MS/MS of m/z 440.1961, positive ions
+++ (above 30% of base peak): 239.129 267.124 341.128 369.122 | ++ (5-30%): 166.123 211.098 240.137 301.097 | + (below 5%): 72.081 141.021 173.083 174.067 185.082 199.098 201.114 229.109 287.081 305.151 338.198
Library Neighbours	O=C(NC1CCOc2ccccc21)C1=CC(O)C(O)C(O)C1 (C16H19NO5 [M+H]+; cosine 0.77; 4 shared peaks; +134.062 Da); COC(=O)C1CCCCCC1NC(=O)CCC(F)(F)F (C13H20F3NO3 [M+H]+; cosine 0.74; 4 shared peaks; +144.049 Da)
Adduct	[M+H]+
Candidate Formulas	C22H26ClN7O (+0.2 ppm), C19H29N5O5S (-0.3 ppm), C14H30ClN9O3S (+1.7 ppm), C12H23F6N9O2 (+2.1 ppm); 73 CHNOPSFCl formulas within 5 ppm
Formula	C22H26ClN7O
Neutral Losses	C4H9N (pyrrolidine) to 369.122
Smiles	O=C(C1CCCN(c2ccc3[nH]c(C4(n5cc(Cl)cn5)CC4)nc3n2)C1)N1CCCC1
Instrument	Orbitrap ID-X
Collision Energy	45% (normalized)
